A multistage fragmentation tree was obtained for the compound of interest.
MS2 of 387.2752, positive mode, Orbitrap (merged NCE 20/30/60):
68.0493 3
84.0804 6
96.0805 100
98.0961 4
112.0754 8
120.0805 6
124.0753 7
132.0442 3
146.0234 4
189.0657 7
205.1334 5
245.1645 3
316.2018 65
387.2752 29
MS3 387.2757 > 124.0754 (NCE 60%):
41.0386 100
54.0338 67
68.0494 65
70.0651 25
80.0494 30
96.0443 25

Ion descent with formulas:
C22H35N4O2+ -(C15H25N3O)-> C7H10NO+
{"adduct": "[M+H]+", "formula": "C22H34N4O2", "smiles": "C1CCN(C2CCCN(CC(=O)Nc3cccc(C(=O)N(CC)CC)c3)C2)C1"}
